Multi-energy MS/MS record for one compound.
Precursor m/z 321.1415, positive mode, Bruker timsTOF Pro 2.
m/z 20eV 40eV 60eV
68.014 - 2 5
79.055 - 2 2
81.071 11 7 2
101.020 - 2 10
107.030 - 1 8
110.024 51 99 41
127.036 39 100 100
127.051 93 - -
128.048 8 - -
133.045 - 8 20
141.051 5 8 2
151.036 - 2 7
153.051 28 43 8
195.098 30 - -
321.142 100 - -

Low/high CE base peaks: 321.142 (C17H19F2N2O2+) / 127.036 (C7H5F2+).
{"adduct": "[M+H]+", "formula": "C17H18F2N2O2", "smiles": "Cc1ocnc1C(=O)NCC1(c2cccc(F)c2F)CCCC1"}
